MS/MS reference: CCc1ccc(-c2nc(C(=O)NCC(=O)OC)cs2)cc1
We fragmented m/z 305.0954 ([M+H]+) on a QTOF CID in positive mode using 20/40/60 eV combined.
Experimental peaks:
                   m/z    RelativeIntensity %                    ion
              116.0501                    9.6
              117.0706                    2.4
              131.0737                    2.3
              144.0814                   10.1
              156.0811                    2.1
              160.0218                    7.1                C9H6NS+
              161.0427                    2.4
              188.0537                   30.9              C11H10NS+
              216.0490                  100.0             C12H10NOS+
              234.0592                    5.8
              245.0747                   25.6            C13H13N2OS+
              259.0908                    6.1            C14H15N2OS+
              273.0695                    2.1           C14H13N2O2S+
              305.0958                   16.1           C15H17N2O3S+
Collision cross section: 174.2
